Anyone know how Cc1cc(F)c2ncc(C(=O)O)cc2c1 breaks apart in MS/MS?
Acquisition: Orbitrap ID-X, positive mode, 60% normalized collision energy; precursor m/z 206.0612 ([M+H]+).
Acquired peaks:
(89.039, 5);(103.054, 11);(113.039, 12);(115.054, 83);(116.050, 12);(130.065, 24) = C9H8N+;(133.045, 24);(134.040, 13);(134.060, 14);(140.050, 56) = C10H6N+;
(141.057, 82) = C10H7N+;(142.065, 58) = C10H8N+;(158.040, 5) = C10H5FN+;(158.060, 21) = C10H8NO+;(160.056, 48) = C10H7FN+;(161.063, 6) = C10H8FN+;(162.071, 25) = C10H9FN+;(178.066, 100) = C10H9FNO+;(186.055, 7) = C11H8NO2+;(206.061, 11) = C11H9FNO2+
